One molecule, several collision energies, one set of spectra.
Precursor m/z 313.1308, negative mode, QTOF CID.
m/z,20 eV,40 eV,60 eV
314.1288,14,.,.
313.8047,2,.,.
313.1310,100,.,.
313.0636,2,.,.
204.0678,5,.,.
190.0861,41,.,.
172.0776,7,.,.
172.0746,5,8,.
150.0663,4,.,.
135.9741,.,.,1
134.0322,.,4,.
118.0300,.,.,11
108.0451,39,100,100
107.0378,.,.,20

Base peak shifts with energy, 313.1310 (C16H17N4O3-) first, then 108.0451 (C6H6NO-) at the top of the ramp.
1. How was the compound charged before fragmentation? [M-H]-
2. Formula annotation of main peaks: 190.0861 C11H12NO2-, 118.0300 C7H4NO-, 108.0451 C6H6NO-
3. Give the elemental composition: C16H18N4O3
4. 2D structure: Cn1cc(N2CC(C(=O)Nc3ccccc3O)CCC2=O)cn1
